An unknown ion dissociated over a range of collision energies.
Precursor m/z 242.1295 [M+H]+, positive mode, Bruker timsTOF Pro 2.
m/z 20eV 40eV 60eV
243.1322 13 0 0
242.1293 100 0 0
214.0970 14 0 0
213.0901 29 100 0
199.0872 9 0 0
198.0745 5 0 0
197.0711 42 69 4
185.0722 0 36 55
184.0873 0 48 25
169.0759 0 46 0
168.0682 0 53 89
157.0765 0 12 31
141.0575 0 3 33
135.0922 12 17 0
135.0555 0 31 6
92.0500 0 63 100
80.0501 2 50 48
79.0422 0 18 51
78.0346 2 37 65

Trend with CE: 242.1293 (C14H16N3O+) dominant early, 92.0500 (C6H6N+) dominant late.
Question: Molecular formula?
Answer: C14H15N3O
Question: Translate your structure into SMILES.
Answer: CCN(C(=O)c1cccnc1)c1ncccc1C
